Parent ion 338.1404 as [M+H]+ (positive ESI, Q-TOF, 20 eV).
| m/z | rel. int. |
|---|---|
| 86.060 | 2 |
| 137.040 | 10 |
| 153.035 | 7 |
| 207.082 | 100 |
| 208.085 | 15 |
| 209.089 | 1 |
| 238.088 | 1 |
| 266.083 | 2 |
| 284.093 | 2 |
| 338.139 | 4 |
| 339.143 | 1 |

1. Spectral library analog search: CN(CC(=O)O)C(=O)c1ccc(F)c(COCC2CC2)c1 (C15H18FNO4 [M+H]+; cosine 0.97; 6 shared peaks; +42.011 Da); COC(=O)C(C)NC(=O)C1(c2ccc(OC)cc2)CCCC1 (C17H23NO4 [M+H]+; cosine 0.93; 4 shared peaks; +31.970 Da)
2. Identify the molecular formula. C17H20FNO5
3. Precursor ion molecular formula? C17H21FNO5+
4. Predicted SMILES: O=C(O)C1COCCN1C(=O)c1ccc(F)c(COCC2CC2)c1
5. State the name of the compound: 4-{3-[(cyclopropylmethoxy)methyl]-4-fluorobenzoyl}morpholine-3-carboxylic acid
